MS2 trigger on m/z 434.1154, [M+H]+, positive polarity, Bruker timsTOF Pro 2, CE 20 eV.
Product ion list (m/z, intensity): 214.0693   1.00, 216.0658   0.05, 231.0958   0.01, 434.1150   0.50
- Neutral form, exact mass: 433.1072
- Can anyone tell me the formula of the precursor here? C21H19F3N3O2S+
- what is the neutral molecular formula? C21H18F3N3O2S
- Sum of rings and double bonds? 13
- Functional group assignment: amide, benzene ring, pyridine, thiazole, trifluoromethyl
- Enter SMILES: O=C(Cn1cccc(C(F)(F)F)c1=O)NC1CCCc2nc(-c3ccccc3)sc21
